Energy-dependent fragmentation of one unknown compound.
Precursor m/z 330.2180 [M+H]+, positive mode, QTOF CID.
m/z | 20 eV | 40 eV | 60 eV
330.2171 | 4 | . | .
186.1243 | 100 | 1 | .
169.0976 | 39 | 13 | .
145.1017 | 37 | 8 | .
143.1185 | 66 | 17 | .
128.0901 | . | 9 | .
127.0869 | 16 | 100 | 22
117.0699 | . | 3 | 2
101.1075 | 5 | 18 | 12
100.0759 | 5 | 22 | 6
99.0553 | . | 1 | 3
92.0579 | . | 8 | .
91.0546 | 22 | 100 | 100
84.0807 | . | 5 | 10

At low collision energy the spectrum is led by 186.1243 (C8H16N3O2+); at high energy, 91.0546 (C7H7+) takes over.
Which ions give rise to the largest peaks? 186.1243 C8H16N3O2+, 169.0976 C8H13N2O2+, 145.1017 C11H13+, 143.1185 C7H15N2O+, 127.0869 C6H11N2O+, 101.1075 C5H13N2+, 100.0759 C5H10NO+, 91.0546 C7H7+
Anyone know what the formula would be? C19H27N3O2
Identified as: 4-acetyl-N-(1-phenylpent-4-en-1-yl)-1,4-diazepane-1-carboxamide
What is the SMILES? C=CCCC(NC(=O)N1CCCN(C(C)=O)CC1)c1ccccc1
